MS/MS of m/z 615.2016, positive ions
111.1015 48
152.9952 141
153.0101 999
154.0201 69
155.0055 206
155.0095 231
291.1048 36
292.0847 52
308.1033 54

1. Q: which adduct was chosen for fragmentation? [2M+H]+
2. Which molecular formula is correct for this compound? C16H18ClNO3
3. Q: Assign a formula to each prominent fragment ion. 308.1033 C16H19ClNO3+; 153.0101 C8H6ClO+
4. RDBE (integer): 8
5. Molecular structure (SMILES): Cc1cc(Cl)ccc1C(=O)N1CCC2(CC1)CC2C(=O)O
6. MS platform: Bruker timsTOF Pro 2
7. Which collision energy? 60 eV
